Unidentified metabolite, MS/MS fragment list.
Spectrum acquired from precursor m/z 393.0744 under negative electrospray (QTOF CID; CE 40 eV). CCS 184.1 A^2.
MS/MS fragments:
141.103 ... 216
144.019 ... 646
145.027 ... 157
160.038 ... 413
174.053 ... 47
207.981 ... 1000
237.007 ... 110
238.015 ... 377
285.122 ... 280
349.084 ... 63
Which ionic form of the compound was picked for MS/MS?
[M-H]-
What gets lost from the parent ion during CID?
CO2 (carbon dioxide) to 349.084
Write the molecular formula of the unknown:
C15H17F3N2O5S
Which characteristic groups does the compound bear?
carboxylic acid, amide, sulfonamide, benzene ring, trifluoromethyl
Give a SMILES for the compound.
c1c(S(=O)(=O)N(C)C2(C(N)=O)CCCC2)ccc(C(=O)O)c1C(F)(F)F
Name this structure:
4-[(1-carbamoylcyclopentyl)(methyl)sulfamoyl]-2-(trifluoromethyl)benzoic acid
